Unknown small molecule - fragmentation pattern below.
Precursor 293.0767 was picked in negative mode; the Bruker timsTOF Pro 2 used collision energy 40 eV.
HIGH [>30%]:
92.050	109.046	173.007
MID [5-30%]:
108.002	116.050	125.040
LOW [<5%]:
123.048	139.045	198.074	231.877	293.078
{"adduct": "[M-H]-", "formula": "C14H15FN2O2S", "rdbe": "8", "groups": "sulfonamide, benzene ring, pyridine, aryl fluoride", "smiles": "Cc1ccc(CNS(=O)(=O)c2ccc(F)c(C)c2)cn1"}
